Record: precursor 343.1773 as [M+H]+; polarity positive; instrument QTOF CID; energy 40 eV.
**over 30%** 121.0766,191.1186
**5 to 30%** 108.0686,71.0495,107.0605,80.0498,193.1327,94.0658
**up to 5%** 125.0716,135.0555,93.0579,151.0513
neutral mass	342.1692
precursor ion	C18H23N4O3+
fragments	191.1186 C11H15N2O+, 121.0766 C7H9N2+, 108.0686 C6H8N2+, 107.0605 C6H7N2+, 71.0495 C4H7O+
formula	C18H22N4O3
rdbe	10
name	3-(2-methoxypyridin-3-yl)-1-[(oxolan-2-yl)methyl]-1-[(pyridin-4-yl)methyl]urea
smiles	COc1ncccc1NC(=O)N(Cc1ccncc1)CC1CCCO1
